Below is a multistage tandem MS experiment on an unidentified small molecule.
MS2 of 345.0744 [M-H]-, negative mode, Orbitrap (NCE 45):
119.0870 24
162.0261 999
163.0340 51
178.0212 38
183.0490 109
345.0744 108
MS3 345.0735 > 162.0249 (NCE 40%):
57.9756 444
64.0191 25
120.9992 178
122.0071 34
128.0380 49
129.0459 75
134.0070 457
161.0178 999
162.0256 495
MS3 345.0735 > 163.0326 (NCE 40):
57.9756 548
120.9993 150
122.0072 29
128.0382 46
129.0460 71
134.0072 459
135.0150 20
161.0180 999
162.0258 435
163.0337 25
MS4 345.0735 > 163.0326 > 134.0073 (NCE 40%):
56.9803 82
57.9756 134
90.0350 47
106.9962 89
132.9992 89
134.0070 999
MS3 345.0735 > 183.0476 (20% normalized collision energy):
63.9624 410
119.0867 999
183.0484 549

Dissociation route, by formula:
C17H17N2O2S2- -(C9H11O2S)-> C8H6N2S-
C17H17N2O2S2- -(C9H10O2S)-> C8H7N2S- -(CH3N)-> C7H4NS-
C17H17N2O2S2- -(C8H6N2S)-> C9H11O2S-
Q: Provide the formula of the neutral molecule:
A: C17H18N2O2S2
Q: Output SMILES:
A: Cc1cc(C)c(S(=O)(=O)Nc2nc3c(C)cccc3s2)c(C)c1
